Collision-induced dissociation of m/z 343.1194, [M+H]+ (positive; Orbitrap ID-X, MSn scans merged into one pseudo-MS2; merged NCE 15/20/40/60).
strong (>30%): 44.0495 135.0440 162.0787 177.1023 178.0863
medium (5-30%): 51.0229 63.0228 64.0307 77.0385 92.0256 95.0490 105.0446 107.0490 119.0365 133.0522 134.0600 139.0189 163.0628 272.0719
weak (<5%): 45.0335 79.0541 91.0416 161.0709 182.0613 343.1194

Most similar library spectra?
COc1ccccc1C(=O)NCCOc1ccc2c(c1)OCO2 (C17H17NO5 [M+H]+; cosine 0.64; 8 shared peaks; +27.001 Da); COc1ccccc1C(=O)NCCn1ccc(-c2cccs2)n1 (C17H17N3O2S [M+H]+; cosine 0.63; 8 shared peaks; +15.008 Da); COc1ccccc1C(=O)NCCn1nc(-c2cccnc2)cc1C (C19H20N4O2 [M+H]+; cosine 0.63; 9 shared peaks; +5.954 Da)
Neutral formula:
C17H15FN4O3
Fragmentation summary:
178.0863 C10H12NO2+, 135.0440 C8H7O2+, 134.0600 C8H8NO+, 77.0385 C6H5+, 44.0495 C2H6N+
Functional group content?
amide, methoxy, benzene ring, aryl fluoride
Connectivity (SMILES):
c1(F)ccc2nnn(CCNC(=O)c3ccccc3OC)c(=O)c2c1
